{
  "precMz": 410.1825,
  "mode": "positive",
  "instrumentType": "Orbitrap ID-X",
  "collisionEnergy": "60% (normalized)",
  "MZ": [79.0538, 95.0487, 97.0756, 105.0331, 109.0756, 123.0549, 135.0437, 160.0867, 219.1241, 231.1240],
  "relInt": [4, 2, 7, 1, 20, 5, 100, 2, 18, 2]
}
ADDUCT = [M+H]+
FORMULA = C21H23N5O4
SMILES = Cc1cc(C)n(-c2nc(C)c(C)c(=O)n2CC(=O)NCc2ccc3c(c2)OCO3)n1
